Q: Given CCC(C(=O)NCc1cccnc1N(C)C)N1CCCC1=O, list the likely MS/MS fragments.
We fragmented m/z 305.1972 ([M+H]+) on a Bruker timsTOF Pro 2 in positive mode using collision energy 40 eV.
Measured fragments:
(135.0924 | 100)
(126.0919 | 45)
(92.0497 | 31)
(123.0922 | 11)
(108.0811 | 2)
(118.0655 | 2)
(94.0655 | 2)
Collision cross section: 170.4
